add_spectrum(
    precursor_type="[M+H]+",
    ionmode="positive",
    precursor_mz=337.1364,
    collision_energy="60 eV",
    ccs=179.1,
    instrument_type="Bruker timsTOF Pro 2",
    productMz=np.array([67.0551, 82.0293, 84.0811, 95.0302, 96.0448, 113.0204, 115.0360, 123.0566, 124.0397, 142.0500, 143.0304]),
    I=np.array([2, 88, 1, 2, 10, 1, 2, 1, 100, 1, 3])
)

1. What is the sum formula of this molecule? C17H18F2N2O3
2. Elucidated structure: Cc1nc(C(=O)NC2CCCC2Oc2cc(F)cc(F)c2)c(C)o1
